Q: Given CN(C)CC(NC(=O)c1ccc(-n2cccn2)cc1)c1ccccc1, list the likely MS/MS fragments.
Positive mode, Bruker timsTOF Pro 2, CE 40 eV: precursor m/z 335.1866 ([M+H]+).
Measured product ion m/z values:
171.056 / 999 <C10H7N2O+>
148.112 / 189 <C10H14N+>
143.061 / 98 <C9H7N2+>
133.089 / 90 <C9H11N+>
116.050 / 32 <C8H6N+>
103.054 / 29 <C8H7+>
105.070 / 25 <C8H9+>
170.072 / 22 <C10H8N3+>
290.129 / 22 <C18H16N3O+>
Collision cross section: 189.8
